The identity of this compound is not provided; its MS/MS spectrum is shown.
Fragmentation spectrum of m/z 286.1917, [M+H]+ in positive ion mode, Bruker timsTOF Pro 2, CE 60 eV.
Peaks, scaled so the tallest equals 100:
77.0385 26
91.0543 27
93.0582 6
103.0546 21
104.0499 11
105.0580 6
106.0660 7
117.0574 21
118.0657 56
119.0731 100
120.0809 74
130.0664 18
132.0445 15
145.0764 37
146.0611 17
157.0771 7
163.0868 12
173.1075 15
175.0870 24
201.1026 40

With [M+H]+ as the ion type, we get M = 286.1917 - 1.0073 = 285.1844.
For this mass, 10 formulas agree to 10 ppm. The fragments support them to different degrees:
C17H23N3O +1.1 ppm, 100%
C7H21F2N9O +2.5 ppm, 64%
C15H28NO2P -4.7 ppm, 59%
C10H20FN9 +6.5 ppm, 85%
The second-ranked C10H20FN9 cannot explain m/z 146.0611, whereas C17H23N3O assigns it as C9H8NO+.
Record: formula C17H23N3O; mass accuracy +1.1 ppm; RDBE 8; chosen by fragment support.
So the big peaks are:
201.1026 C12H13N2O+, loss of C5H11N
175.0870 C10H11N2O+, loss of C7H13N
145.0764 C9H9N2+, loss of C8H15NO
120.0809 C8H10N+, loss of C9H14N2O
119.0731 C8H9N+, loss of C9H15N2O
118.0657 C8H8N+, loss of C9H16N2O
77.0385 C6H5+, loss of C11H19N3O; phenyl
Substructure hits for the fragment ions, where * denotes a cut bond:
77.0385 *c1ccc(*)cc1
Pretty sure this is C#CCNC(=O)c1ccc(N2CCN(C(C)C)CC2)cc1 - formula checks out as C17H23N3O.
